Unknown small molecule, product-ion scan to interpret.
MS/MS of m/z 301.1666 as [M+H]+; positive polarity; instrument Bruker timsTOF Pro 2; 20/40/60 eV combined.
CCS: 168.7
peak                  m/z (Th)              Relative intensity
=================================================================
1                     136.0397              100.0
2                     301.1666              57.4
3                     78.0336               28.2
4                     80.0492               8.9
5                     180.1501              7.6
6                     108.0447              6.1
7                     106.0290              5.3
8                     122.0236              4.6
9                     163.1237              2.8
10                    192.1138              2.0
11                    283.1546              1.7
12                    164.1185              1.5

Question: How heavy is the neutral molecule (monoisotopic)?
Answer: 300.1586
Question: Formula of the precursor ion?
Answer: C16H21N4O2+
Question: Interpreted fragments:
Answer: 136.0397 C7H6NO2+; 80.0492 C5H6N+; 78.0336 C5H4N+
Question: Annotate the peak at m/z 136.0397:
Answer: C7H6NO2+
Question: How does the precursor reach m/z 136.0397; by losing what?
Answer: C9H15N3
Question: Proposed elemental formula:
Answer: C16H20N4O2
Question: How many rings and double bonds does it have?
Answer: 9
Question: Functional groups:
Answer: amide, methoxy, pyridine, piperidine, pyrazole
Question: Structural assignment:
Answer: COc1ncccc1C(=O)N1CCCC(c2cc(C)[nH]n2)C1
